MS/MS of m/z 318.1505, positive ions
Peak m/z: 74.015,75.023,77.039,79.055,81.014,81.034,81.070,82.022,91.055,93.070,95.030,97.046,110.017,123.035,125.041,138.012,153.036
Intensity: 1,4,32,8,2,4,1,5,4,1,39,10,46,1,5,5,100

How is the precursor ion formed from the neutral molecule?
[M+H]+
From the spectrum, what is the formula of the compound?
C18H20FNO3
Key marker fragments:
77.039 = phenyl
Detected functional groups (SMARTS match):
amide; methoxy; benzene ring; furan; aryl fluoride
Proposed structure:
COc1ccc(C(=O)N2CCCCCC2c2ccco2)c(F)c1
Which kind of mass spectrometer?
Bruker timsTOF Pro 2
Energy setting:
60 eV
CCS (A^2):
169.3
